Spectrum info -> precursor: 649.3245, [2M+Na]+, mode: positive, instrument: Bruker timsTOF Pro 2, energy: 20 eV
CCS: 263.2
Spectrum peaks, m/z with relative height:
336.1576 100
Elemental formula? C19H23NO3
